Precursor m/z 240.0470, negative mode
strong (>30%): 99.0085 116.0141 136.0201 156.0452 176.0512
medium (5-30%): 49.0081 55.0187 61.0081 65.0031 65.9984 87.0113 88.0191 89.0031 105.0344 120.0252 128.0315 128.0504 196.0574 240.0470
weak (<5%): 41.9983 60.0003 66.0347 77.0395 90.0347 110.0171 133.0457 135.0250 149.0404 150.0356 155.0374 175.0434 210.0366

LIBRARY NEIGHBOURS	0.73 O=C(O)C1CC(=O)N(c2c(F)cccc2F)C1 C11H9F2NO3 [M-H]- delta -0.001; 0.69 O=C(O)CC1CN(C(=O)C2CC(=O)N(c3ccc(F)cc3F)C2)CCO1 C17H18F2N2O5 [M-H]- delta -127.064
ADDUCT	[M-H]-
FORMULA	C11H9F2NO3
PRECURSOR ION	C11H8F2NO3-
FRAGMENTS	176.0512 C10H7FNO-, 156.0452 C10H6NO-, 136.0201 C7H3FNO-
RDBE	7
GROUPS	carboxylic acid, lactam, benzene ring, aryl fluoride
SMILES	O=C(O)C1CC(=O)N(c2ccc(F)cc2F)C1
INSTRUMENT	Orbitrap ID-X, MSn scans merged into one pseudo-MS2
COLLISION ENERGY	stepped or merged NCE 20/30/40/60
